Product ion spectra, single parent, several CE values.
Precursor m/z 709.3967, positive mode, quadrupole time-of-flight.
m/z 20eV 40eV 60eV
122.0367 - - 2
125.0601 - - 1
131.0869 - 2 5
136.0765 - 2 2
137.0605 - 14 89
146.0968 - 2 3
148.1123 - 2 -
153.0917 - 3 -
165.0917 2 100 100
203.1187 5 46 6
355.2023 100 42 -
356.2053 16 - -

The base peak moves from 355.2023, C21H27N2O3+, at the lowest energy to 165.0917, C10H13O2+, at the highest.
{"adduct": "[2M+H]+", "formula": "C21H26N2O3", "smiles": "c1(OCC)ccc(CNC(=O)NC2Cc3ccccc3C2C)cc1OC", "name": "rac-1-[(4-ethoxy-3-methoxyphenyl)methyl]-3-[(1R,2S)-1-methyl-2,3-dihydro-1H-inden-2-yl]urea"}
